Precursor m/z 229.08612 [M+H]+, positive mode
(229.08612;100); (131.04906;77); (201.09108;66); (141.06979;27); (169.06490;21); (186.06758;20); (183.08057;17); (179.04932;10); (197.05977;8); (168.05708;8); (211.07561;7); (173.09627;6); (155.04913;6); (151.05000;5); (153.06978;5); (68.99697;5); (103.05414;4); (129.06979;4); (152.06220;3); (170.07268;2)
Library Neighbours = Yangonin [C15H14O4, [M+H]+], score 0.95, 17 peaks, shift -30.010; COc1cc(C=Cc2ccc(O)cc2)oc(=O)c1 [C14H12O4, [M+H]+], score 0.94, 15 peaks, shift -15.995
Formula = C14H12O3
Fragments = 201.09108 C13H13O2+, 186.06758 C12H10O2+, 169.06490 C12H9O+
Smiles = COc1cc(C=Cc2ccccc2)oc(=O)c1
Name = Desmethoxyyangonin
Instrument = Orbitrap ID-X
Collision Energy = NCE 30%
